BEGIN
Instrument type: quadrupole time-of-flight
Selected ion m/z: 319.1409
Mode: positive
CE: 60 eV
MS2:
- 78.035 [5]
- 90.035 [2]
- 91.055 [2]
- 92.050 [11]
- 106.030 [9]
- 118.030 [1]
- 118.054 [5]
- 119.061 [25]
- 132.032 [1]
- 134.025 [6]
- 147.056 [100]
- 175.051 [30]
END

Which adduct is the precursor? [M+H]+
Molecular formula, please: C15H18N4O4
What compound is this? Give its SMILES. CNC(=O)C1CN(C(=O)c2cn(C)nc2-c2ccoc2)CCO1
